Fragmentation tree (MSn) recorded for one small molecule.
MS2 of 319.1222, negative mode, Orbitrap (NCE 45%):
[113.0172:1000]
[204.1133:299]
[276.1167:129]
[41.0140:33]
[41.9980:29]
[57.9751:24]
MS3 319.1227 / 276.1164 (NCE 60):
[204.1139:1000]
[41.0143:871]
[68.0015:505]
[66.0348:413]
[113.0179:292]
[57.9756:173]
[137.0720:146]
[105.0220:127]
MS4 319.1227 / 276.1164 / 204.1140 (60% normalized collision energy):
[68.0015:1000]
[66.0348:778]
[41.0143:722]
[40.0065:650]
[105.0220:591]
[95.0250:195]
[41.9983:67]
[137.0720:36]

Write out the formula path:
C15H19N4O2S-, minus CHNO gives C14H18N3OS-
1. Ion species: [M-H]-
2. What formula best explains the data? C15H20N4O2S
3. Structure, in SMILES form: CC(C)CC(C(=O)Nc1nc(CC(N)=O)cs1)n1cccc1
4. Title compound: N-[4-(2-amino-2-oxoethyl)-1,3-thiazol-2-yl]-4-methyl-2-(1H-pyrrol-1-yl)pentanamide
